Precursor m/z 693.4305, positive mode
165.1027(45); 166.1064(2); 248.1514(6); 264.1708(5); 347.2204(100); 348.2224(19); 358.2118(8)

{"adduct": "[2M+Na]+", "formula": "C18H29N3O3", "fragments": "264.1708 C14H22N3O2+, 165.1027 C9H13N2O+", "groups": "amide, tertiary amine, piperidine, morpholine", "smiles": "CC(C)(C)c1cnc(CN2CCCC(C(=O)N3CCOCC3)C2)o1", "instrument": "Bruker timsTOF Pro 2", "collision_energy": "40 eV", "ccs": "259.9"}
